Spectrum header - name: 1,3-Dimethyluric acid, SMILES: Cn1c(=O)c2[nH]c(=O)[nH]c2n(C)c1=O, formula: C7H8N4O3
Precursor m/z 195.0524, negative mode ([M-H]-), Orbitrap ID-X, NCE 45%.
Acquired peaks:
{41.9981, 0.35} = CNO-
{68.0011, 0.02}
{83.0246, 0.17}
{94.0042, 0.03}
{110.0355, 1.00}
{111.0195, 0.14}
{123.0069, 0.09}
{137.0226, 0.69}
{138.0305, 0.35}
{156.0410, 0.04}
{180.0283, 0.96} = C6H4N4O3-
{195.0516, 0.38} = C7H7N4O3-
